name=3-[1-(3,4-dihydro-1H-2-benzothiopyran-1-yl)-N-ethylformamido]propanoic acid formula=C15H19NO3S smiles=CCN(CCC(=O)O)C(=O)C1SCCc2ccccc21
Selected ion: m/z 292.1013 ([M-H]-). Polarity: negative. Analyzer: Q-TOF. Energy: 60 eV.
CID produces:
115.0545=871 [C9H7-], 116.0711=1000 [C5H10NO2-], 140.0528=49 [C7H10NS-], 149.0425=362 [C9H9S-], 161.0049=65 [C9H5OS-]
